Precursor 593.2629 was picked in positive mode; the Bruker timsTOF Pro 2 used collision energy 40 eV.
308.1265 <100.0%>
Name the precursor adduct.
[2M+Na]+
Q: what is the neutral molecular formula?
C17H19NO3
